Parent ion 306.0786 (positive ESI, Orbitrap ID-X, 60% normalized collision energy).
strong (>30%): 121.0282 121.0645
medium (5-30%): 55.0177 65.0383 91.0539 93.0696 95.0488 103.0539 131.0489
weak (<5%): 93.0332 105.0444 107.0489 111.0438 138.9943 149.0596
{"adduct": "[M+H]+", "neutral_mass": "305.0722", "precursor_ion": "C15H16NO4S+", "fragments": "131.0489 C9H7O+, 121.0645 C8H9O+, 121.0282 C7H5O2+, 103.0539 C8H7+, 95.0488 C6H7O+, 93.0696 C7H9+, 91.0539 C7H7+, 65.0383 C5H5+", "formula": "C15H15NO4S", "rdbe": "9", "groups": "ester; amide; methoxy; benzene ring; thiophene", "name": "methyl 3-[(2-ethoxybenzoyl)amino]-2-thiophenecarboxylate", "smiles": "CCOc1ccccc1C(=O)Nc1ccsc1C(=O)OC"}
